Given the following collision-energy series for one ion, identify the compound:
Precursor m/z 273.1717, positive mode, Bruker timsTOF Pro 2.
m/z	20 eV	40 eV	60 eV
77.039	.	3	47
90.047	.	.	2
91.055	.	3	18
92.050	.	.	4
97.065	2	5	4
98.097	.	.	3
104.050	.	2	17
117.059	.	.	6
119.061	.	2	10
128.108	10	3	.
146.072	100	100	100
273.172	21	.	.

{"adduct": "[M+H]+", "fragments": "146.072 C8H8N3+, 128.108 C7H14NO+, 77.039 C6H5+", "formula": "C15H20N4O", "smiles": "CC1OCC(NCc2nncn2-c2ccccc2)C1C", "name": "4,5-dimethyl-N-[(4-phenyl-4H-1,2,4-triazol-3-yl)methyl]oxolan-3-amine"}
